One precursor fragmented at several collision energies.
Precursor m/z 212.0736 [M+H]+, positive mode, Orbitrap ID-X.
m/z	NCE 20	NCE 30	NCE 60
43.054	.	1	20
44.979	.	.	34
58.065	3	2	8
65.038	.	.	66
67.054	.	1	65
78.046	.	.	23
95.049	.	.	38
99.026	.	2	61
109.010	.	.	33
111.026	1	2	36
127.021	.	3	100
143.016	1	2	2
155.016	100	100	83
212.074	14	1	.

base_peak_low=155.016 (C7H7O2S+); base_peak_high=127.021 (C6H7OS+)
Q: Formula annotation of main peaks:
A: 155.016 C7H7O2S+; 127.021 C6H7OS+; 111.026 C6H7S+; 109.010 C6H5S+; 99.026 C5H7S+; 67.054 C5H7+; 65.038 C5H5+; 43.054 C3H7+
Q: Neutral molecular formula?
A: C10H13NO2S
Q: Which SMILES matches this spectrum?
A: CC(C)N1Cc2cc(C(=O)O)sc2C1
